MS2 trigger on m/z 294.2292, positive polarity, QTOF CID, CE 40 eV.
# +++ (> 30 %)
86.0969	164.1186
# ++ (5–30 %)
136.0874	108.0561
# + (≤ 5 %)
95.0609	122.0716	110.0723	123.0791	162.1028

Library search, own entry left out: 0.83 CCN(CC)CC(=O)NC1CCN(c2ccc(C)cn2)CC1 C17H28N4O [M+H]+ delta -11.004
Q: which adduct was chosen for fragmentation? [M+H]+
Which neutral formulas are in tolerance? C15H27N5O (+1.2 ppm), C12H28FN5O2 (-2.7 ppm), C13H32N3O2P (-4.4 ppm), C14H32ClN3O (-5.0 ppm); 5 CHNOPSFCl formulas within 10 ppm
Predicted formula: C15H27N5O
Rings/DBs: 5
Deduced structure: CCN(CC)CC(=O)NC1CCCN(c2cnn(C)c2)C1
